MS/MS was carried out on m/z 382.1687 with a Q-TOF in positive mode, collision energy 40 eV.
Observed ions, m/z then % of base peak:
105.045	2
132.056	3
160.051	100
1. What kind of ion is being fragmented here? [M+H]+
2. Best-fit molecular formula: C20H20FN5O2
3. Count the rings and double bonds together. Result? 13
4. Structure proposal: Cc1ccn2ncc(C(=O)N3CCN(C(=O)c4ccc(C)c(F)c4)CC3)c2n1
